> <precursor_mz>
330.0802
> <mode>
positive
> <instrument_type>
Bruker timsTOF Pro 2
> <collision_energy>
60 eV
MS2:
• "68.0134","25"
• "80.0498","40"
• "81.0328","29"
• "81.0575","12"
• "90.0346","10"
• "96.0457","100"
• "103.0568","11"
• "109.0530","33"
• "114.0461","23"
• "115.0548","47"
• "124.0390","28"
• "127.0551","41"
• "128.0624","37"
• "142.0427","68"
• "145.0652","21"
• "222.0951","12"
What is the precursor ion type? [M+H]+. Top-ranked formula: C17H15NO4S. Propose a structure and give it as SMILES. COc1ccc2cc(S(=O)(=O)Nc3cccc(O)c3)ccc2c1.
